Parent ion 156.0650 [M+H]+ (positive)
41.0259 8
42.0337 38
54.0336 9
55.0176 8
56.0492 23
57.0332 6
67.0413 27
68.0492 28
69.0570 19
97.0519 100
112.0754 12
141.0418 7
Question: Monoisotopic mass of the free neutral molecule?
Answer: 155.0582
Question: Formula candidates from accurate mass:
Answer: C5H11F2NS (-2.0 ppm), C7H9NO3 (-3.4 ppm)
Question: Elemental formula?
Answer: C7H9NO3
Question: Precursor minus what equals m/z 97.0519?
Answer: C2H3O2
Question: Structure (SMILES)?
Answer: CCc1nc(C)c(C(=O)O)o1
Question: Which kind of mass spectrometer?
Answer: Orbitrap ID-X
Question: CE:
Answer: 60% (normalized)
